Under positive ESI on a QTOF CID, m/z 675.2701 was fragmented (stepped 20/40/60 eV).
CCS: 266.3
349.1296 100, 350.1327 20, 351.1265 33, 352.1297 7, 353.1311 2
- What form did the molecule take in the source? [2M+Na]+
- Mass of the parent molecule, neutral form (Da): 326.1397
- Empirical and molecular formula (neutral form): C16H23ClN2O3
- Hydrogen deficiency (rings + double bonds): 6
